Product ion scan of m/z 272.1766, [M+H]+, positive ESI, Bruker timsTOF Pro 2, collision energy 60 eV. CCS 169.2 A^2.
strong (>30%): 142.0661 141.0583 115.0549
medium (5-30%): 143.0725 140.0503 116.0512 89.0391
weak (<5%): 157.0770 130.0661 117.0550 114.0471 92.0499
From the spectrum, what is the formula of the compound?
C16H21N3O
MS2 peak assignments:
142.0661 C10H8N+, 141.0583 C10H7N+, 140.0503 C10H6N+
Give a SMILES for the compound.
CC(C)C(C)(NCc1ccc2ncccc2c1)C(N)=O
